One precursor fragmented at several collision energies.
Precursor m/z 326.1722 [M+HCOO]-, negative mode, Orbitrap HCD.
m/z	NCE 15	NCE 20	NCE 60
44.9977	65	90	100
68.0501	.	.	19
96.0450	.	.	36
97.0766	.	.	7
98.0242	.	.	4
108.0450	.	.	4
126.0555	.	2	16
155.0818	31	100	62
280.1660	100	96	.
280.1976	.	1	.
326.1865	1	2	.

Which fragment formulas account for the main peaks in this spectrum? 280.1660 C14H22N3O3-; 155.0818 C7H11N2O2-; 126.0555 C6H8NO2-; 96.0450 C5H6NO-; 68.0501 C4H6N-. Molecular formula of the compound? C14H23N3O3. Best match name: N-cyclohexyl-3-oxo-1-oxa-4,8-diazaspiro[4.5]decane-8-carboxamide. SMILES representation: O=C1COC2(CCN(C(=O)NC3CCCCC3)CC2)N1.
